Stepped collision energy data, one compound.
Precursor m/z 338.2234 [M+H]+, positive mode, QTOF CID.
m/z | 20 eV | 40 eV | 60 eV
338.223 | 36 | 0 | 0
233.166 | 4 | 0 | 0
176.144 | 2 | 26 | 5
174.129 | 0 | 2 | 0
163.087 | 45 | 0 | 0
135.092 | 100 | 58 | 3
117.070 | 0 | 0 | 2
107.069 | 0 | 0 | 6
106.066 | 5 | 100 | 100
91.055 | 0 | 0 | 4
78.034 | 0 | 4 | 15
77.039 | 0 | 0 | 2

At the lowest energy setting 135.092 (C8H11N2+) is the base peak; at the highest, 106.066 (C7H8N+) is.
Q: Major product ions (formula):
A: 176.144 C12H18N+, 163.087 C9H11N2O+, 135.092 C8H11N2+, 106.066 C7H8N+, 78.034 C5H4N+
Q: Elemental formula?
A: C21H27N3O
Q: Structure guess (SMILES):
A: C1(Cc2ccccc2)CCN(C(=O)CNC(C)c2ccccn2)CC1
Q: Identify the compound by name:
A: 1-(4-benzylpiperidin-1-yl)-2-{[1-(pyridin-2-yl)ethyl]amino}ethan-1-one
